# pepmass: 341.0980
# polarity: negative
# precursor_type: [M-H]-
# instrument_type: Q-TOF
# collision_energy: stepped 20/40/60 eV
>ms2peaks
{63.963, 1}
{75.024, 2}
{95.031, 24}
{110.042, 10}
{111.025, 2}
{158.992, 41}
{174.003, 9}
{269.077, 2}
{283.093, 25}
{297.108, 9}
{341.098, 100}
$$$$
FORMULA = C15H19FN2O4S
SMILES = C1CC(N2CCCC(NS(=O)(=O)c3cccc(F)c3)C2)C(=O)O1
NAME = 3-fluoro-N-[1-(2-oxooxolan-3-yl)piperidin-3-yl]benzene-1-sulfonamide
